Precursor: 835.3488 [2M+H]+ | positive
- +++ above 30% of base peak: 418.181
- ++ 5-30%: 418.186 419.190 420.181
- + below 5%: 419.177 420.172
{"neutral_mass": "417.1722", "formula": "C21H27N3O4S", "instrument": "Bruker timsTOF Pro 2", "collision_energy": "20 eV", "ccs": "285.5"}
